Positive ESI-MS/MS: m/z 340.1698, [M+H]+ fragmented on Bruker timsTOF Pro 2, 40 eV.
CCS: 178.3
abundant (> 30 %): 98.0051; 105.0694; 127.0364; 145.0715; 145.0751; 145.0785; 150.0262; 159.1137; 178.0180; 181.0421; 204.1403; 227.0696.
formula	C16H25N3O3S
smiles	n1cccc(S(=O)(=O)NC(C)C)c1N1CCC(C2CCOC2)C1
